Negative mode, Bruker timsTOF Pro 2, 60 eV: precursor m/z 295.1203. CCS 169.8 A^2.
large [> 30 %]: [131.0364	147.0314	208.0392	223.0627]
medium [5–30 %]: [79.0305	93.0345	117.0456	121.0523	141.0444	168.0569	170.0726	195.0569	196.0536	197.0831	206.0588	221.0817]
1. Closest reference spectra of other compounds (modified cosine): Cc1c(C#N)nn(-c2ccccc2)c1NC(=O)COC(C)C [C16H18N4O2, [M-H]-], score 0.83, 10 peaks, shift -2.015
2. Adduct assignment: [M-H]-
3. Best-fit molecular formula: C16H16N4O2
4. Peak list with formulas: 223.0627 C12H7N4O-, 197.0831 C11H9N4-, 195.0569 C12H7N2O-, 170.0726 C10H8N3-, 168.0569 C10H6N3-, 147.0314 C6H3N4O-, 131.0364 C6H3N4-, 121.0523 C5H5N4-
5. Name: (2R)-N-(3-cyano-4-methyl-1-phenyl-1H-pyrazol-5-yl)oxolane-2-carboxamide
6. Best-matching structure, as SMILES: c1ccccc1-n1nc(C#N)c(C)c1NC(=O)C1CCCO1
